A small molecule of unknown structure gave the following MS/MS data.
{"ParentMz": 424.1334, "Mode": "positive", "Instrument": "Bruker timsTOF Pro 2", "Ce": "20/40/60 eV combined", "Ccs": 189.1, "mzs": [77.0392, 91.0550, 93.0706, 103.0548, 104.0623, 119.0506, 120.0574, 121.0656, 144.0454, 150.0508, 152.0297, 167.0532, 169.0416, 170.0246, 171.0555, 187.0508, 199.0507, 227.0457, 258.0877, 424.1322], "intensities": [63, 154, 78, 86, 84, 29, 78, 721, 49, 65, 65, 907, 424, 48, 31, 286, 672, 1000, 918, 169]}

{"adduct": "[M+H]+", "formula": "C22H21N3O4S", "smiles": "CC(c1ccc(S(C)=O)cc1)N(C)C(=O)Cn1cnc2c(oc3ccccc32)c1=O"}
